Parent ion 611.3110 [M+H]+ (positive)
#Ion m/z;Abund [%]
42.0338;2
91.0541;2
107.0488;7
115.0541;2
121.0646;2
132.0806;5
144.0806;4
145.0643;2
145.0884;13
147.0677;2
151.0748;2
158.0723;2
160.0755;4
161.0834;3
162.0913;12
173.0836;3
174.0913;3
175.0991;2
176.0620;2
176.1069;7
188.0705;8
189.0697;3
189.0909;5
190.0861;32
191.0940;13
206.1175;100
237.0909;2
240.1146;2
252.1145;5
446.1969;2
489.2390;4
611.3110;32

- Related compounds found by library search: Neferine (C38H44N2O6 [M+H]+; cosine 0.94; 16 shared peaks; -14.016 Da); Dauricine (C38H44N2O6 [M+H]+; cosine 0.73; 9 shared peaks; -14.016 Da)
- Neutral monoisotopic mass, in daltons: 610.3043
- Formula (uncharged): C37H42N2O6
- Identify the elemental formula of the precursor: C37H43N2O6+
- Key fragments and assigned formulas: 206.1175 C12H16NO2+; 191.0940 C11H13NO2+; 190.0861 C11H12NO2+; 188.0705 C11H10NO2+; 176.1069 C11H14NO+; 162.0913 C10H12NO+; 145.0884 C10H11N+; 107.0488 C7H7O+
- Telltale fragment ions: 107.0488 = hydroxybenzyl
- Substructures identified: phenol; methoxy; tertiary amine; benzene ring
- In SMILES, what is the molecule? COc1cc2c(cc1OC)C(Cc1ccc(O)c(Oc3cc4c(cc3OC)CCN(C)C4Cc3ccc(O)cc3)c1)N(C)CC2
- Compound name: Liensinine
- Instrument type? Orbitrap ID-X, MSn scans merged into one pseudo-MS2
- Energy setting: NCE 20/40/45/60 merged
